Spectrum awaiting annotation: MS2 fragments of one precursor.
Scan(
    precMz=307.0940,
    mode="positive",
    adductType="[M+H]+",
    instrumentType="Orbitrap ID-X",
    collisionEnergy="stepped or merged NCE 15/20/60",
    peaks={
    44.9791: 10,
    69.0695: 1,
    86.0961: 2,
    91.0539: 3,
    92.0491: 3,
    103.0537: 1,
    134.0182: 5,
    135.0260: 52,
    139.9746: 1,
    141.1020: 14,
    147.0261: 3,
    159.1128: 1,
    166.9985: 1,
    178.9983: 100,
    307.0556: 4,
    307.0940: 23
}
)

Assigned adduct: [M+H]+. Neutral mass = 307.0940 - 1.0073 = 306.0867 Da.
Formula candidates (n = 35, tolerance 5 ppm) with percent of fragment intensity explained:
C11H15FN2O7 +1.3 ppm, 65%
C9H17F3N2O4S +2.0 ppm, 65%
C15H18N2OS2 +2.2 ppm, 99%
Formula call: C15H18N2OS2 | +2.2 ppm | RDBE 8
Fragment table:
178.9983 C9H7S2+, loss of C6H12N2O
141.1020 C7H13N2O+, loss of C8H6S2
92.0491 C6H6N+, loss of C9H13NOS2
Fragment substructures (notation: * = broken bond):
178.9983 *Cc1cc(-c2ccsc2)cs1
141.1020 *CNC(=O)NC1CCCC1
Final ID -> O=C(NCc1cc(-c2ccsc2)cs1)NC1CCCC1 | C15H18N2OS2
